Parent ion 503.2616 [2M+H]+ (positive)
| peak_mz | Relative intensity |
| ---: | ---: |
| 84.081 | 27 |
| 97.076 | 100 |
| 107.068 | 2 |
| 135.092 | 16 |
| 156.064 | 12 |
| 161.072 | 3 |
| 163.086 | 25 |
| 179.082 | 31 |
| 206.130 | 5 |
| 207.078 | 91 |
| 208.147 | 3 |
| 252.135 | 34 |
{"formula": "C12H17N3O3", "precursor_ion": "C24H35N6O6+", "rdbe": "6", "groups": "carboxylic acid; lactam; imidazole", "smiles": "CCN1C(=O)CC(C(=O)O)C1c1nccn1CC", "instrument": "Bruker timsTOF Pro 2", "collision_energy": "60 eV", "ccs": "215.4"}
